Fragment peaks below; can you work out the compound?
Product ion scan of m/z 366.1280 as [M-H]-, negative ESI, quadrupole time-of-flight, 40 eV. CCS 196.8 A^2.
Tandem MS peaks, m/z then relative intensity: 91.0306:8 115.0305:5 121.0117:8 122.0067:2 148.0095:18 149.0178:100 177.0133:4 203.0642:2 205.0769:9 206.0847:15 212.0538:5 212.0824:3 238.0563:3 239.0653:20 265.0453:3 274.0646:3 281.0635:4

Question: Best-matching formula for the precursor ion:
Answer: C20H20N3O2S-
Question: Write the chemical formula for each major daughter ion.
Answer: 281.0635 C17H13O2S-; 212.0538 C13H10NS-; 177.0133 C8H5N2OS-; 149.0178 C7H5N2S-; 148.0095 C7H4N2S-
Question: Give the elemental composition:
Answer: C20H21N3O2S
Question: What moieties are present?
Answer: amide, alcohol, benzene ring, thiophene, pyrazole
Question: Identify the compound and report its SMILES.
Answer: O=C(c1ccc(-c2cc[nH]n2)s1)N(Cc1ccccc1)CC1(CO)CC1
